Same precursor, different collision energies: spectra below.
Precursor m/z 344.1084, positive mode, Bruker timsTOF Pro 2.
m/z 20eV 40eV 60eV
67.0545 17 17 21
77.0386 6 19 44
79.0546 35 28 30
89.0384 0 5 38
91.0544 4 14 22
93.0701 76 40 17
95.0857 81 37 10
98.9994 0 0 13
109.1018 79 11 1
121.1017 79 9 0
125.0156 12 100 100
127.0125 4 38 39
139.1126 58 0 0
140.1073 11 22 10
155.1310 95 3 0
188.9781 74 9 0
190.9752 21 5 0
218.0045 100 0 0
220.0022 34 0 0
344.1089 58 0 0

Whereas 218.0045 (C8H9ClNO2S+) is the most intense fragment under gentle conditions, 125.0156 (C7H6Cl+) prevails under harsh ones.
Anyone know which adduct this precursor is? [M+H]+. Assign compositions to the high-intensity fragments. 218.0045 C8H9ClNO2S+, 188.9781 C7H6ClO2S+, 155.1310 C9H17NO+, 140.1073 C8H14NO+, 139.1126 C9H15O+, 125.0156 C7H6Cl+, 121.1017 C9H13+, 109.1018 C8H13+. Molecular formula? C16H22ClNO3S. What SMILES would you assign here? N(CC1CCOC2(CCC2)C1)S(=O)(=O)c1cc(Cl)ccc1C.
